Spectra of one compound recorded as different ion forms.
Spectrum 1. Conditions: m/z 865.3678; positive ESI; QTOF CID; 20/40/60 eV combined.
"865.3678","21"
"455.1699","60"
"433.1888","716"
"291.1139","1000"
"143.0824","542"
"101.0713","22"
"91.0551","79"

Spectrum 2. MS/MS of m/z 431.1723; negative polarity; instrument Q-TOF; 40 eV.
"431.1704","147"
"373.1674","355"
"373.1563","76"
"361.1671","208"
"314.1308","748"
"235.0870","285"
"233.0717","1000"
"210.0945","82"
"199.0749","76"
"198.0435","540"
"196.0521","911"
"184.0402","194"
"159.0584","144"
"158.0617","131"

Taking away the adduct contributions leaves 432.1803 from 865.3678 as [2M+H]+, 432.1796 from 431.1723 as [M-H]-.
FORMULA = C24H24N4O4
FRAGMENTS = from the [2M+H]+ precursor, 291.1139 C18H15N2O2+, 143.0824 C6H11N2O2+, 91.0551 C7H7+
SMILES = CC(=O)N1CC(NC(=O)C23CCC(=O)N2c2ccccc2C(=O)N3Cc2ccccc2)C1
NAME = N-(1-acetylazetidin-3-yl)-4-benzyl-1,5-dioxo-1H,2H,3H,3aH,4H,5H-pyrrolo[1,2-a]quinazoline-3a-carboxamide
